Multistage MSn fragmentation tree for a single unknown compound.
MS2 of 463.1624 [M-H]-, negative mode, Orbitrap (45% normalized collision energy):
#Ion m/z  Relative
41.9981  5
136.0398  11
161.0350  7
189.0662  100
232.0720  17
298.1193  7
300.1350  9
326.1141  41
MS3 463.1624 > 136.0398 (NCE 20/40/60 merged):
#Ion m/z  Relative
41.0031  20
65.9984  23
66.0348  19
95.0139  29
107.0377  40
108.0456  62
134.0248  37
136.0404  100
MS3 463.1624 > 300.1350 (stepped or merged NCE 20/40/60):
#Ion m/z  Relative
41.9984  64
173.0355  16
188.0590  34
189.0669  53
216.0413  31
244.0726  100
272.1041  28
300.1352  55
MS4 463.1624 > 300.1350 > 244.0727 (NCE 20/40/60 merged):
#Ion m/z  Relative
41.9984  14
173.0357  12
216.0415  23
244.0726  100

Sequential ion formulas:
C24H23N4O6- -(C17H17N3O4)-> C7H6NO2-
C24H23N4O6- -(C8H5NO3)-> C16H18N3O3- -(C4H8)-> C12H10N3O3-
Molecular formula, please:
C24H24N4O6
Putative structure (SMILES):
CCn1c(=O)[nH]c2cc(C(=O)N3CCC(C(=O)Nc4ccc5c(c4)OCO5)CC3)ccc2c1=O
